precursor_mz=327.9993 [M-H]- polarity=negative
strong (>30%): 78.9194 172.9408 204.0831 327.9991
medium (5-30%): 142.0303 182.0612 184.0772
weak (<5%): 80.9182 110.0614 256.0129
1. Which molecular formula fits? C13H13BrFNO3
2. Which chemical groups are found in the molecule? carboxylic acid; amide; benzene ring; piperidine; aryl fluoride; aryl bromide
3. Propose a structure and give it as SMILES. O=C(O)C1CCCCN1C(=O)c1ccc(Br)c(F)c1
4. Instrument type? Bruker timsTOF Pro 2
5. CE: 20/40/60 eV combined
6. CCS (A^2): 166.1
